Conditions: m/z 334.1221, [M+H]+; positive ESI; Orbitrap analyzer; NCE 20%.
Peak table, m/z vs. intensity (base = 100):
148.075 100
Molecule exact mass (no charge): 333.1147
From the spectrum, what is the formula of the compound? C16H19N3O3S
Which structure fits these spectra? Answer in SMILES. CCOC(=O)c1sc(NC(=O)c2ccc(N(C)C)cc2)nc1C
